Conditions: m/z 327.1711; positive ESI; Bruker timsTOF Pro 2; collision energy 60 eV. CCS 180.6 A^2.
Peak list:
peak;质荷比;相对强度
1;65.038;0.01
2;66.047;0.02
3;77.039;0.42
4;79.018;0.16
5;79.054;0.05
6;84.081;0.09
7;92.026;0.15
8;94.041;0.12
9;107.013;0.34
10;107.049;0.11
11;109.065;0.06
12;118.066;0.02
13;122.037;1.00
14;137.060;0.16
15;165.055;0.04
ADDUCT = [M+H]+
CANDIDATE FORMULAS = C12H28ClN4O2P (-0.1 ppm), C13H28Cl2N4O (-0.6 ppm), C19H22N2O3 (+2.4 ppm), C9H20F6N6 (-4.7 ppm), C14H20F2N6O (-8.7 ppm); 40 CHNOPSFCl formulas within 10 ppm
FORMULA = C19H22N2O3
SMILES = COc1cc(OC)cc(C(=O)N2CCC(Nc3ccccc3)C2)c1
NAME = 1-(3,5-dimethoxybenzoyl)-N-phenylpyrrolidin-3-amine
